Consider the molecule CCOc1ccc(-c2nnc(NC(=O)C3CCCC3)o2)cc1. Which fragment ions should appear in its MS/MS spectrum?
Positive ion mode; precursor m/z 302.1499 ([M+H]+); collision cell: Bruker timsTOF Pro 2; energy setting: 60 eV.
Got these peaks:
strong (>30%): 93.0337 [C6H5O+] 119.0369 135.0557 [C7H7N2O+]
medium (5-30%): 65.0387 [C5H5+] 69.0703 [C5H9+] 77.0388 [C6H5+] 91.0543 [C7H7+] 163.0869 [C9H11N2O+]
CCS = 178.6
